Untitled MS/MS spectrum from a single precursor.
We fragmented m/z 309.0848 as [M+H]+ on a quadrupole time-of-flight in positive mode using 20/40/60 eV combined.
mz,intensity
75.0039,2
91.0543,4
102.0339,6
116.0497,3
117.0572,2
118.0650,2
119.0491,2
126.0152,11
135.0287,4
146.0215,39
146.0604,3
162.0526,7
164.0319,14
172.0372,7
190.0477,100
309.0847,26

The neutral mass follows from [M+H]+ as 309.0848 - 1.0073 = 308.0775 Da.
Candidate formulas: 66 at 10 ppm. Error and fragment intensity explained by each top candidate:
C15H11F3N2O2 +0.8 ppm, 100%
C8H11F3N8S -1.4 ppm, 100%
C12H12F4N2O3 -2.9 ppm, 100%
The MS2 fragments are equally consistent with C15H11F3N2O2 and with C8H11F3N8S; C15H11F3N2O2 is the formula (+0.8 ppm, RDBE 10).
Identify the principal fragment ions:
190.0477 C8H7F3NO+, loss of C7H5NO
172.0372 C8H5F3N+, loss of C7H7NO2
164.0319 C6H5F3NO+, loss of C9H7NO
146.0215 C6H3F3N+, loss of C9H9NO2
126.0152 C6H2F2N+, loss of C9H10FNO2
Fragment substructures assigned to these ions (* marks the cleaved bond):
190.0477 *CCn1cc(C(F)(F)F)ccc1=O
164.0319 *n1cc(C(F)(F)F)ccc1=O
The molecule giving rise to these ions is C(Cn1cc(C(F)(F)F)ccc1=O)Oc1ccc(C#N)cc1 (C15H11F3N2O2).
